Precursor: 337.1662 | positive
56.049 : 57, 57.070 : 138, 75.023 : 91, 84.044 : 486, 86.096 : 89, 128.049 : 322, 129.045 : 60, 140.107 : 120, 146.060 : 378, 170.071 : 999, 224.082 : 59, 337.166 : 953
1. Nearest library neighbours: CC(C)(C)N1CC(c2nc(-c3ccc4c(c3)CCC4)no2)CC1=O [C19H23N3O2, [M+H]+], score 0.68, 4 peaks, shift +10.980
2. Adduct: [M+H]+
3. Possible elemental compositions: C10H22FN8O2P (+0.6 ppm), C19H20N4O2 (+0.9 ppm), C9H21FN10OS (-4.6 ppm); 23 CHNOPSFCl formulas within 5 ppm
4. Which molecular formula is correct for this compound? C19H20N4O2
5. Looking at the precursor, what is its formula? C19H21N4O2+
6. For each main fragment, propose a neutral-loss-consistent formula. 170.071 C10H8N3+, 128.049 C9H6N+, 84.044 C4H6NO+
7. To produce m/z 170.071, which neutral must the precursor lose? C9H13NO2
8. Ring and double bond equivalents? 12
9. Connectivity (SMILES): CC(C)CN1CC(c2nc(-c3nccc4ccccc34)no2)CC1=O
10. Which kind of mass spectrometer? Orbitrap ID-X, MSn scans merged into one pseudo-MS2
11. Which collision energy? NCE 20/40/45/60 merged
